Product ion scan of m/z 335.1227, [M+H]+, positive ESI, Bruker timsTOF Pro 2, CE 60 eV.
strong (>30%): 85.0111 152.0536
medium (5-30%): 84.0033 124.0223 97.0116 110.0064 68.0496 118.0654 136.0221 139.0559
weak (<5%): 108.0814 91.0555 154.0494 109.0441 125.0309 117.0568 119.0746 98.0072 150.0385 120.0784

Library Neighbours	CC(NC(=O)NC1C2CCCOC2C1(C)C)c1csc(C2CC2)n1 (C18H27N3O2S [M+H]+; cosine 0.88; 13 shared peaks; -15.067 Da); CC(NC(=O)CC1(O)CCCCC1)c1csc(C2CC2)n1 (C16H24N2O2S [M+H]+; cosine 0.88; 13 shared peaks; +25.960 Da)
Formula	C17H19FN2O2S
Diagnostic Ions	109.0441 = fluorobenzyl
Smiles	COC(=O)C(NC(C)c1csc(C2CC2)n1)c1ccc(F)cc1
